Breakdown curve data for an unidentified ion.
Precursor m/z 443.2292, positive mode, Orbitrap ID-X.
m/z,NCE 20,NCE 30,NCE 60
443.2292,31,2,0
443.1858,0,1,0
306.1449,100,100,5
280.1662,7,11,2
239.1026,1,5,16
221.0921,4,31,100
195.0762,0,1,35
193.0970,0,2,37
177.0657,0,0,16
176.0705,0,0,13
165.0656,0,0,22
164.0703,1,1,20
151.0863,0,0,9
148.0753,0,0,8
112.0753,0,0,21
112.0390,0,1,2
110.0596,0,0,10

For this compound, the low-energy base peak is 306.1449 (C15H20N3O4+) and the high-energy base peak is 221.0921 (C11H13N2O3+).
adduct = [M+H]+
formula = C23H30N4O5
name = N-(4-METHOXY-2-METHYLPHENYL)-4-[5-METHYL-4-(MORPHOLINE-4-CARBONYL)-1,3-OXAZOL-2-YL]PIPERIDINE-1-CARBOXAMIDE
smiles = COc1ccc(NC(=O)N2CCC(c3nc(C(=O)N4CCOCC4)c(C)o3)CC2)c(C)c1
